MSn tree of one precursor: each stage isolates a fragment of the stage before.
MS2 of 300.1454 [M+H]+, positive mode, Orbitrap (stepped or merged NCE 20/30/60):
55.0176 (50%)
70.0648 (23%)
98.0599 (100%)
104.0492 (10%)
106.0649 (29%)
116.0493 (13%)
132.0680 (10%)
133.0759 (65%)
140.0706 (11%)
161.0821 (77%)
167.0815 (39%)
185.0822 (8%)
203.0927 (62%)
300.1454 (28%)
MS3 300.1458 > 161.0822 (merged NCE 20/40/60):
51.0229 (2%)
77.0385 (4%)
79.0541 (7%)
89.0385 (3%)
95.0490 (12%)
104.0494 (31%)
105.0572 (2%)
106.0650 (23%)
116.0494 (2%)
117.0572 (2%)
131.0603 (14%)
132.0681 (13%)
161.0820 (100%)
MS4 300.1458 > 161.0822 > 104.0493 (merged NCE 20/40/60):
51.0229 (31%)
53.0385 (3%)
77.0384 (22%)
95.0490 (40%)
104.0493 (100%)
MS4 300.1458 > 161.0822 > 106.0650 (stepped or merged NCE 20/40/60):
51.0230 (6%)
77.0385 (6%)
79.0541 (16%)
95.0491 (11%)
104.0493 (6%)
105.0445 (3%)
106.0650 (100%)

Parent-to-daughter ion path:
C15H18N5O2+ -(C7H9NO2)-> C8H9N4+ -(CH3N3)-> C7H6N+
C15H18N5O2+ -(C7H9NO2)-> C8H9N4+ -(CHN3)-> C7H8N+
Identify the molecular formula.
C15H17N5O2
SMILES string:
c1(-n2cc(NC(=O)CC3CCCC(=O)N3)nn2)ccccc1
